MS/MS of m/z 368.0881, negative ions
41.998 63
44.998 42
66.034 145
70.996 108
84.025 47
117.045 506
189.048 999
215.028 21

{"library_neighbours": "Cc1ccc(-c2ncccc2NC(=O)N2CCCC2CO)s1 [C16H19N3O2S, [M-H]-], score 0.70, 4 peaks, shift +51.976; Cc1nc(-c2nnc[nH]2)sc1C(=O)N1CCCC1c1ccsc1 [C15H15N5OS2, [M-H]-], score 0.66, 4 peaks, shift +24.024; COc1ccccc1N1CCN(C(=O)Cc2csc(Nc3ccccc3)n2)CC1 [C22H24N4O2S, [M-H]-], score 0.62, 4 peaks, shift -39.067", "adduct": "[M+HCOO]-", "candidate_formulas": "C15H15F2N3OS (-1.5 ppm), C11H22N3O2PS2 (+2.4 ppm), C10H10FN9O3 (+2.6 ppm); 30 CHNOPSFCl formulas within 5 ppm", "formula": "C15H15F2N3OS", "precursor_ion": "C16H16F2N3O3S-", "diagnostic_ions": "41.998 = cyanate", "smiles": "Cc1csc(-c2ccc(NC(=O)N3CCC(F)(F)C3)cc2)n1", "instrument": "Orbitrap ID-X", "collision_energy": "60% (normalized)"}
